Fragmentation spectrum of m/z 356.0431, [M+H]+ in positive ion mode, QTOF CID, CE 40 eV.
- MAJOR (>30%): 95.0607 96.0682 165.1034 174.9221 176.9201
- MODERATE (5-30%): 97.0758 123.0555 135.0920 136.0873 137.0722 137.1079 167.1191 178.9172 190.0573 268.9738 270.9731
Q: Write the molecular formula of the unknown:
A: C14H18BrN3OS
Q: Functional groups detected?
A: secondary amine; thiophene; imidazole; aryl bromide
Q: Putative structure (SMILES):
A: Cn1ccnc1C1OCCCC1NCc1csc(Br)c1
